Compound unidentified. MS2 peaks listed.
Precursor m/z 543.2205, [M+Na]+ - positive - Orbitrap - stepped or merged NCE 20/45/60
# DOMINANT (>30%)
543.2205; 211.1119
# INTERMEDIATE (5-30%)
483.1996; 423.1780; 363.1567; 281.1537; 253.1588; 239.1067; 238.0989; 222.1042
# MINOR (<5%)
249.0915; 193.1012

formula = C27H36O10
smiles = C(C)(=O)OC1CC(OC(C)=O)C2(C)c3c(O)cc(C(C)C)cc3C(O)C(OC(C)=O)C2C1(C)C(=O)OC
